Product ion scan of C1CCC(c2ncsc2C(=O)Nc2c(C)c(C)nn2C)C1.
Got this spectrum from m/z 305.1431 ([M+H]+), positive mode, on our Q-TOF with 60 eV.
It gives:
(91.0549, 1000)
(102.0471, 276)
(118.0658, 517)
(126.0017, 178) (C5H4NOS+)
(126.1036, 213) (C6H12N3+)
(135.0274, 505) (C8H7S+)
(136.0235, 285) (C7H6NS+)
(162.0383, 365) (C9H8NS+)
CCS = 177.8
